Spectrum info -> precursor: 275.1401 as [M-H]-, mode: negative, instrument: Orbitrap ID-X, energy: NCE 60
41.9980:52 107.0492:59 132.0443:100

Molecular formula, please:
C15H20N2O3
Fragment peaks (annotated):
41.9980 CNO-
Which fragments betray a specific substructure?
41.9980 = cyanate
Unsaturation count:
7
Resolved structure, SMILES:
CNC(=O)C1CCCCN1C(=O)c1ccc(C)c(O)c1
